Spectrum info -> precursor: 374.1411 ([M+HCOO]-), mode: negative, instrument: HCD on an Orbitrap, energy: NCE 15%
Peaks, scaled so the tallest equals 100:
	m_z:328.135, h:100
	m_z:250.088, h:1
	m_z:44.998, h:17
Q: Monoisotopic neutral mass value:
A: 329.1427
Q: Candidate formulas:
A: C19H20FNO3 (+0.5 ppm), C12H28NO5PS (+1.0 ppm), C16H25Cl2N3 (+1.0 ppm), C16H21F2NO4 (-2.9 ppm), C14H24ClN5S (-3.6 ppm); 23 CHNOPSFCl formulas within 5 ppm
Q: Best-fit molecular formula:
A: C19H20FNO3
Q: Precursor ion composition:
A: C20H21FNO5-
Q: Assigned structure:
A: COc1ccc(C(=O)NCC(O)(c2ccccc2)C2CC2)cc1F
